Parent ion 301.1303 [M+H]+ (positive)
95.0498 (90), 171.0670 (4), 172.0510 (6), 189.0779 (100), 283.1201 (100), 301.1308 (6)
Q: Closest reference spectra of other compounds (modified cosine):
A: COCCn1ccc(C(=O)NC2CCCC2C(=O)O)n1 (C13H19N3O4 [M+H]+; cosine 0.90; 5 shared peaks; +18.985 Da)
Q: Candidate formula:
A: C15H16N4O3
Q: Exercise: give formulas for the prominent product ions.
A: 283.1201 C15H15N4O2+; 189.0779 C9H9N4O+; 172.0510 C9H6N3O+; 171.0670 C9H7N4+; 95.0498 C6H7O+
Q: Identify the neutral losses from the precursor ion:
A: H2O (water) to 283.1201
Q: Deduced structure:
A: O=C(NC1CCCC1C(=O)O)c1ncn(-c2ccccc2)n1
Q: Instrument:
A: Bruker timsTOF Pro 2
Q: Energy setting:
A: 20 eV
Q: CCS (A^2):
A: 169.9
